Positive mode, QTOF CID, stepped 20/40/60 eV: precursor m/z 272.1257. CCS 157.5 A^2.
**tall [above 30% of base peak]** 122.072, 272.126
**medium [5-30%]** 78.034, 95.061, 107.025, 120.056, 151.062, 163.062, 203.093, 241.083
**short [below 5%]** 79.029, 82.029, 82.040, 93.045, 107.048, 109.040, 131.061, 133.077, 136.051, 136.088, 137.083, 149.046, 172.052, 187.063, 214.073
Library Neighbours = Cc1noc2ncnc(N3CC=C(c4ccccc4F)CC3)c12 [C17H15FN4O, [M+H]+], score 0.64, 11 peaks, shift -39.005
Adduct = [M+H]+
Neutral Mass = 271.1182
Candidate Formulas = C9H22NO6P (-0.2 ppm), C12H13N7O (+1.0 ppm), C8H19ClFN5O2 (-10.0 ppm); 23 CHNOPSFCl formulas within 10 ppm
Formula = C12H13N7O
Fragments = 241.083 C11H9N6O+, 203.093 C10H11N4O+, 122.072 C6H8N3+
Groups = pyrrolidine; pyrimidine
Smiles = Cc1noc2ncnc(N3CCCC3c3ncn[nH]3)c12
